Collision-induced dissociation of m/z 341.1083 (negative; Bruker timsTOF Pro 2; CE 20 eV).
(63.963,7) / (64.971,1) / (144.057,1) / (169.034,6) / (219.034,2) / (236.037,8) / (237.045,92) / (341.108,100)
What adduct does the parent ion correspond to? [M-H]-
Monoisotopic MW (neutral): 342.1150
Determine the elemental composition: C17H18N4O2S
Product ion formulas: 237.045 C9H9N4O2S-; 236.037 C9H8N4O2S-; 169.034 C8H9O2S-; 63.963 O2S-
rdbe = 11
Assigned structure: Cc1ccccc1CS(=O)(=O)NCc1ccc(-n2cccn2)nc1
